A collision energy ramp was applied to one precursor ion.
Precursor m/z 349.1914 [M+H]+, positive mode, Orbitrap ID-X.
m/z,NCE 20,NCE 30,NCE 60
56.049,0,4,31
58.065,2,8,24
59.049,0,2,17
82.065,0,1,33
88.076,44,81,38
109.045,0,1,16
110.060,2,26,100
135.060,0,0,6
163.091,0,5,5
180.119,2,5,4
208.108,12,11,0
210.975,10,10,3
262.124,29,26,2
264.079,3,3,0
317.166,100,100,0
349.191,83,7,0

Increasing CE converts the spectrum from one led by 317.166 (C18H22FN2O2+) to one led by 110.060 (C6H8NO+).
- Fragment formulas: 317.166 C18H22FN2O2+, 262.124 C15H17FNO2+, 110.060 C6H8NO+, 109.045 C7H6F+, 88.076 C4H10NO+, 82.065 C5H8N+, 59.049 C3H7O+, 58.065 C3H8N+
- MolecularFormula: C19H25FN2O3
- Any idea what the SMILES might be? COCCN1CC(C(=O)N2CCCC2Cc2cccc(F)c2)CC1=O
